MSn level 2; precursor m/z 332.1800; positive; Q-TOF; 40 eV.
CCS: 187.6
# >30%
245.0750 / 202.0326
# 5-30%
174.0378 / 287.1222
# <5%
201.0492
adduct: [M+H]+
neutral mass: 331.1718
precursor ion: C18H26N3OS+
fragments: 287.1222 C16H19N2OS+, 245.0750 C13H13N2OS+, 202.0326 C11H8NOS+, 174.0378 C10H8NS+
neutral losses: C2H7N (dimethylamine or ethylamine) to 287.1222
formula: C18H25N3OS
rdbe: 8
groups: amide; tertiary amine; benzene ring; thiazole
smiles: Cc1csc(-c2ccc(C(=O)N(CCN(C)C)C(C)C)cc2)n1
